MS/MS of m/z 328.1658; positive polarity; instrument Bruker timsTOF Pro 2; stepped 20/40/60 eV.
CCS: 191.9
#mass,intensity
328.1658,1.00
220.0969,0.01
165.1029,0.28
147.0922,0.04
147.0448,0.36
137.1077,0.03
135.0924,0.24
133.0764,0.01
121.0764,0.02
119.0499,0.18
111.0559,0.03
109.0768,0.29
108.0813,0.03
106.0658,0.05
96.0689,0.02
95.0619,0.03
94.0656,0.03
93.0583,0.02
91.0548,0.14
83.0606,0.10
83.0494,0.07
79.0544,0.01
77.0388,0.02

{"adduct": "[M+H]+", "neutral_mass": "327.1583", "precursor_ion": "C18H22N3O3+", "diagnostic_ions": "91.0548 = benzyl/tropylium", "formula": "C18H21N3O3", "rdbe": "10", "name": "N-[2-(1-methyl-1H-imidazol-5-yl)oxan-4-yl]-1,3-dihydro-2-benzofuran-5-carboxamide", "smiles": "Cn1cncc1C1CC(NC(=O)c2ccc3c(c2)COC3)CCO1"}
